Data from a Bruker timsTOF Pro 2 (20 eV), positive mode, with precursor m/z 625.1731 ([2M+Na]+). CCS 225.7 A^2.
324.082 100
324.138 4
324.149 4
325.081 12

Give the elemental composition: C14H14F3NO3
